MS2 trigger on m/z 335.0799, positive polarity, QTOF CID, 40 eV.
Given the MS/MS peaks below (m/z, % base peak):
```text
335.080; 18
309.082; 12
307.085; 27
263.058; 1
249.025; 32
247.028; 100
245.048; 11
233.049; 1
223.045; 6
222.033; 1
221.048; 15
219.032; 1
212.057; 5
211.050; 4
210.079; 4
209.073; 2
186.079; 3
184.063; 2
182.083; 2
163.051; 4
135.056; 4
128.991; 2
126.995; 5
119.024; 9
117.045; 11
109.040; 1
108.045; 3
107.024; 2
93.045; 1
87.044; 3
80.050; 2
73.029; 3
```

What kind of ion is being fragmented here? [M+H]+
Parent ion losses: CO (carbon monoxide) to 307.085, C4H8O2 (C4H8O2) to 247.028
What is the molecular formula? C16H15ClN2O4
Putative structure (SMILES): c1cc(Cl)ccc1Oc1ccc(NC(=O)C2COCCO2)cn1
